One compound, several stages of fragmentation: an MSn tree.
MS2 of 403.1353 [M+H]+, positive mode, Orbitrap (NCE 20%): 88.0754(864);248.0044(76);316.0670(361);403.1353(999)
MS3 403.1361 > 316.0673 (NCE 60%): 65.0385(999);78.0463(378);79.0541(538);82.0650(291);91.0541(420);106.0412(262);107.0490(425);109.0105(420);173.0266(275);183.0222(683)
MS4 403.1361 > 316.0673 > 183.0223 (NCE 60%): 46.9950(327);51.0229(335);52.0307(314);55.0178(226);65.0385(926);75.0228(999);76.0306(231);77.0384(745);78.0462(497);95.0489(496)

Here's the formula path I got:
C17H27N2O5S2+ -(C4H9NO)-> C13H18NO4S2+
Question: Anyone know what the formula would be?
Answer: C17H26N2O5S2
Question: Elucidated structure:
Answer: CC1(N2CCOCC2)CCN(S(=O)(=O)c2cccc(S(C)(=O)=O)c2)CC1
